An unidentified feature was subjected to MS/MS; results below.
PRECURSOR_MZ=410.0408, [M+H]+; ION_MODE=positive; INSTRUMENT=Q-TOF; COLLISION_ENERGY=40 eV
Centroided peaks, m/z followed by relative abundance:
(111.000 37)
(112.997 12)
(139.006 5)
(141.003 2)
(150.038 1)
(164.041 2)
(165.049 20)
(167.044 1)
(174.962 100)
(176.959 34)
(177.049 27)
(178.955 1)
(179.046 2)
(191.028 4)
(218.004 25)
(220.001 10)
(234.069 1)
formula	C17H16ClN3O3S2
smiles	Cc1cccc2sc(NC(=O)CN(C)S(=O)(=O)c3ccc(Cl)cc3)nc12
